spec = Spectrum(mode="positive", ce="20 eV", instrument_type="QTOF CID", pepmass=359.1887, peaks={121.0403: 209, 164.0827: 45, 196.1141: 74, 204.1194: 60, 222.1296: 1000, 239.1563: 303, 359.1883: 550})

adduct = [M+H]+
formula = C19H23FN4O2
groups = alcohol, aniline nitrogen, urea, benzene ring, pyridine, piperidine, aryl fluoride
smiles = CC(NC(=O)Nc1cccnc1)c1cc(F)ccc1N1CCC(O)CC1
